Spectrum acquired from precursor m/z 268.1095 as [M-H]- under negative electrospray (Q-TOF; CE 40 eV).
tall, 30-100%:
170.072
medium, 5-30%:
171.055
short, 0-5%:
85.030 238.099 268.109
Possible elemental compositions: C8H15N9S (-1.2 ppm), C15H15N3O2 (+1.3 ppm), C12H19ClF3N (+3.6 ppm), C10H16ClN7 (+4.5 ppm), C13H20NO3P (-4.8 ppm); 19 CHNOPSFCl formulas within 10 ppm
Molecular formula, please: C15H15N3O2
What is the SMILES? O=C(Nc1ccnc(-c2ccccc2)n1)C1CCOC1
Which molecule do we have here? N-(2-phenylpyrimidin-4-yl)oxolane-3-carboxamide
